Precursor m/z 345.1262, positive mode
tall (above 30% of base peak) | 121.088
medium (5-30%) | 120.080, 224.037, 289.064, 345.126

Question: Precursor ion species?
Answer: [M+H]+
Question: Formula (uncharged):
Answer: C18H20N2O3S
Question: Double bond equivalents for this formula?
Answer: 10
Question: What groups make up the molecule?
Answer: amide, aniline nitrogen, sulfonamide, benzene ring
Question: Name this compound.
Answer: N-[4-[(2,6-dimethylphenyl)sulfamoyl]phenyl]cyclopropanecarboxamide
Question: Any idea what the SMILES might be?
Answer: Cc1cccc(C)c1NS(=O)(=O)c1ccc(NC(=O)C2CC2)cc1
Question: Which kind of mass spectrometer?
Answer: Orbitrap ID-X
Question: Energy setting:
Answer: NCE 20
